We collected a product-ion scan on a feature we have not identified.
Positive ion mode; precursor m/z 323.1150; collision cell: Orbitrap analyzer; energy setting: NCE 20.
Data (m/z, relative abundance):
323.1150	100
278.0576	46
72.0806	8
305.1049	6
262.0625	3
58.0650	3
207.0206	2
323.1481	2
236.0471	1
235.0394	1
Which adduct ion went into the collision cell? [M+H]+. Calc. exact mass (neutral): 322.1084. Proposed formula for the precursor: C16H20ClN2O3+. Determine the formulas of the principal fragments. 305.1049 C16H18ClN2O2+; 278.0576 C14H13ClNO3+; 72.0806 C4H10N+. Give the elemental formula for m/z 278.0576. C14H13ClNO3+. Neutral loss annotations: H2O (water) to 305.1049; C2H7N (dimethylamine or ethylamine) to 278.0576. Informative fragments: 58.0650 = dimethyliminium. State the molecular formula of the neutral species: C16H19ClN2O3. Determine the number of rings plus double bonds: 8. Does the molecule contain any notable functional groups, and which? lactam; ketone; tertiary amine; benzene ring; aryl chloride. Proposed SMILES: CC(=O)C1=C(O)C(=O)N(CCN(C)C)C1c1ccc(Cl)cc1.
